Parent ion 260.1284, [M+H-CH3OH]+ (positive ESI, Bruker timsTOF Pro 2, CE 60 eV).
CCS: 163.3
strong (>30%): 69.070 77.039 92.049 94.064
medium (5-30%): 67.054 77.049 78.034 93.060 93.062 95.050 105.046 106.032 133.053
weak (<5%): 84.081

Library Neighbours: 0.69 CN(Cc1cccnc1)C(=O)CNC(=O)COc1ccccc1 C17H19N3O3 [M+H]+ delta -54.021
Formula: C16H21NO4
Fragments: 94.064 C6H8N+, 92.049 C6H6N+, 77.039 C6H5+, 69.070 C5H9+, 67.054 C5H7+
Smiles: COC(=O)CCOc1ccc(NC(=O)C2CCCC2)cc1
Name: methyl 3-(4-cyclopentaneamidophenoxy)propanoate
